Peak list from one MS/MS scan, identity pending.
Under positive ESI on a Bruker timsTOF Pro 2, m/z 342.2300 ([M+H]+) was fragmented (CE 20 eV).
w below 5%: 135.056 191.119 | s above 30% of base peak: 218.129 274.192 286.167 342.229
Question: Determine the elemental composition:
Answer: C19H27N5O
Question: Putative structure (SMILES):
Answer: CC(C)(C)n1nc(C2CC2)cc1C(=O)N1CCCC1Cn1cccn1
